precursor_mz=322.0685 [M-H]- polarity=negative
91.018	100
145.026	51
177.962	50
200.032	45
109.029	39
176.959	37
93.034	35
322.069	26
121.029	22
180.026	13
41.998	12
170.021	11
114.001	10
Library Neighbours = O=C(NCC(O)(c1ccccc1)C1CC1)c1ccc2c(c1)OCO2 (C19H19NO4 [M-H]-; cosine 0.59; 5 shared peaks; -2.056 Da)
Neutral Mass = 323.0769
Formula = C16H12F3NO3
Smiles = O=C(NCc1cccc(C(F)(F)F)c1)c1ccc2c(c1)OCO2
Instrument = Orbitrap ID-X
Collision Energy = NCE 45%
